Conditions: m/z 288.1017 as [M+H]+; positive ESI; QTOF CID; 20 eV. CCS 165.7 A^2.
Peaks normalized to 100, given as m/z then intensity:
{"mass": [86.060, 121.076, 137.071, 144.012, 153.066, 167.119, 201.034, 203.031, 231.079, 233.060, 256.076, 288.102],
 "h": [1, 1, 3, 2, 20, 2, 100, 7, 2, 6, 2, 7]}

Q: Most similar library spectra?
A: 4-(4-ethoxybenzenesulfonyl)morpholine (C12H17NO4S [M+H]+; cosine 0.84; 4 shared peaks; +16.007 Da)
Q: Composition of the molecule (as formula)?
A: C11H17N3O4S
Q: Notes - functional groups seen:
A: amide, methoxy, sulfonamide
Q: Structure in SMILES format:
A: CNC(=O)c1cc(S(=O)(=O)N2CC(OC)C2)cn1C
